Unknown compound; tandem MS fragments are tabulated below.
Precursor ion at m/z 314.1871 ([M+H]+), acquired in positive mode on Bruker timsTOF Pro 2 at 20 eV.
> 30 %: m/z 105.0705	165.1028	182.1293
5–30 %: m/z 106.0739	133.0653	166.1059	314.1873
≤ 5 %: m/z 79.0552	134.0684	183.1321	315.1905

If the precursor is [M+H]+, then M = 314.1871 - 1.0073 = 313.1798 Da.
Mass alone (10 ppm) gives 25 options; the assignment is C18H23N3O2, error +2.5 ppm, RDBE 9.
Interpretation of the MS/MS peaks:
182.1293 C9H16N3O+, loss of C9H8O
165.1028 C9H13N2O+, loss of C9H11NO
133.0653 C9H9O+, loss of C9H15N3O
105.0705 C8H9+, loss of C10H15N3O2
Observed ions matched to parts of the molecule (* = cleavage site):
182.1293 *NC1CCC(c2nc(C)no2)CC1
165.1028 *C1CCC(c2nc(C)no2)CC1
133.0653 *C1COCc2ccccc21
Solution: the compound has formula C18H23N3O2 and SMILES Cc1noc(C2CCC(NC3COCc4ccccc43)CC2)n1.
